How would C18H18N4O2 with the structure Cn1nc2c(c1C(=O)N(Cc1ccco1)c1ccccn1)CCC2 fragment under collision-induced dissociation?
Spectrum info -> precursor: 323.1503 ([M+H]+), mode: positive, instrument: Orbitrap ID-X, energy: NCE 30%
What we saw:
Strong (> 30 %): 81.0332. Medium (5–30 %): 121.0394 123.0914 149.0708 203.1178 323.1506. Weak (≤ 5 %): 121.0758 201.0658.
